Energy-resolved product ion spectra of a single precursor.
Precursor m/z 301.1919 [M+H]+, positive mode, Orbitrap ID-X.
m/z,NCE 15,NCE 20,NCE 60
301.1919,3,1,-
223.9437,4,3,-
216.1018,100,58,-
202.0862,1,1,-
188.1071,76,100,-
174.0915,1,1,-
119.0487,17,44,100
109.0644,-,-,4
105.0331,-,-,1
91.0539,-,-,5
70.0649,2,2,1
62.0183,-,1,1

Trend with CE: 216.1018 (C13H14NO2+) dominant early, 119.0487 (C8H7O+) dominant late.
1. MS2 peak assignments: 216.1018 C13H14NO2+, 188.1071 C12H14NO+, 119.0487 C8H7O+
2. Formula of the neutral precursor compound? C18H24N2O2
3. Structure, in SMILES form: Cc1ccc(C(=O)N2CCCC2C(=O)NC2CCCC2)cc1
